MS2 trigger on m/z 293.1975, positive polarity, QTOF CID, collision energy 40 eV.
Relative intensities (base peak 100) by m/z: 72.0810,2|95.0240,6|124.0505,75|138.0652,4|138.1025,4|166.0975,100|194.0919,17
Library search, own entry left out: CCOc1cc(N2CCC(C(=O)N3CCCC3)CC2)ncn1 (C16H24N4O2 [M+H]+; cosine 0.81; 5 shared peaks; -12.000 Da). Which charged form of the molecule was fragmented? [M+H]+. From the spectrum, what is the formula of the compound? C15H24N4O2. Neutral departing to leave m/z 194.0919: C6H13N. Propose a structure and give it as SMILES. CCCN(CC(N)=O)c1cncc(OCC2CCCC2)n1.
